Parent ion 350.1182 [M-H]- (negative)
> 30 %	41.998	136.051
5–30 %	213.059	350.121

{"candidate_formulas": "C16H19ClFN5O (-2.1 ppm), C17H22FN3S2 (+4.4 ppm), C12H20F2N5O3P (-4.9 ppm); 42 CHNOPSFCl formulas within 5 ppm", "formula": "C16H19ClFN5O", "precursor_ion": "C16H18ClFN5O-", "fragments": "213.059 C10H11ClFN2-; 136.051 C6H6N3O-; 41.998 CNO-", "smiles": "Cc1cc(CNC(=O)N2CCN(c3ccc(F)cc3Cl)CC2)n[nH]1", "instrument": "Orbitrap ID-X", "collision_energy": "15% (normalized)"}
